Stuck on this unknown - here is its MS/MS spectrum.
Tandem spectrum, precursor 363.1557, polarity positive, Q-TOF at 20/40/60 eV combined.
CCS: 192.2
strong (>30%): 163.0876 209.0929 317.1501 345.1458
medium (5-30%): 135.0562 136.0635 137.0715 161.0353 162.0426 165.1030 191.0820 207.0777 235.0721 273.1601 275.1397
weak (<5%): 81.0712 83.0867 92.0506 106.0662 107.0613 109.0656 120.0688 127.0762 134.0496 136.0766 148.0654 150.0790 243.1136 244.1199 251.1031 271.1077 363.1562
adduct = [M+H]+
formula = C18H22N2O6
smiles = COc1cc(NC(=O)CC2(C(=O)O)CCCC2)ccc1N1CCOC1=O
